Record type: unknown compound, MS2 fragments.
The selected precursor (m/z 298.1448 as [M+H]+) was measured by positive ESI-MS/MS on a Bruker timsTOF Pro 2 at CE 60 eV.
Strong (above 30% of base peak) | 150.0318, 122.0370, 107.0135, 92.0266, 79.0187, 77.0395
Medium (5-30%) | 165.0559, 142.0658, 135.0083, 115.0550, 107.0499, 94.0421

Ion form [M+H]+; neutral M computed as 298.1448 - 1.0073 = 297.1375.
The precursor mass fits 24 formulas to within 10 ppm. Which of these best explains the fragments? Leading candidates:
C15H20FNO4 -0.4 ppm, 99%
C18H19NO3 +3.5 ppm, 100%
C13H20ClN5O +6.3 ppm, 92%
C12H20N5O2P +6.9 ppm, 86%
C15H23NO3S -7.9 ppm, 99%
Scoring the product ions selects C18H19NO3 (mass error +3.5 ppm, RDBE 10).
The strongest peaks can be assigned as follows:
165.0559 C9H9O3+, loss of C9H11N
122.0370 C7H6O2+, loss of C11H14NO
94.0421 C6H6O+, loss of C12H14NO2
92.0266 C6H4O+, loss of C12H16NO2
77.0395 C6H5+, loss of C12H15NO3; phenyl
These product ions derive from COc1ccc(OC)c(C(=O)N2CCc3ccccc3C2)c1, molecular formula C18H19NO3.
